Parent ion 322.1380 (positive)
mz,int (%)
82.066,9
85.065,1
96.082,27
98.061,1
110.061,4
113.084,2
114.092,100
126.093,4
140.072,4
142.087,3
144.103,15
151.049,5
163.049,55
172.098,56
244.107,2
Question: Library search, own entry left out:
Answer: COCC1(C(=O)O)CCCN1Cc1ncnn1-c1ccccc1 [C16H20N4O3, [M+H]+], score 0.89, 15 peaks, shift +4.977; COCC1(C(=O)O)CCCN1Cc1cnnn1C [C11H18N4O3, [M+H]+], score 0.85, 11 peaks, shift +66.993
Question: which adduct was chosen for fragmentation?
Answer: [M+H]+
Question: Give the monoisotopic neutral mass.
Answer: 321.1300
Question: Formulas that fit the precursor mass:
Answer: C13H18F3N3O3 (+2.2 ppm), C9H20N7O4P (-2.2 ppm), C10H22F3N3O3S (-8.3 ppm); 42 CHNOPSFCl formulas within 10 ppm
Question: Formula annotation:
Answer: C13H18F3N3O3
Question: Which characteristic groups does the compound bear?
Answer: carboxylic acid; methoxy; tertiary amine; pyrrolidine; imidazole; trifluoromethyl
Question: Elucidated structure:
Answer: O=C(O)C1(COC)CCCN1Cc1nccn1CC(F)(F)F
Question: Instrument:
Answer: Bruker timsTOF Pro 2
Question: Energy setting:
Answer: 40 eV
Question: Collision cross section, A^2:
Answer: 163.1
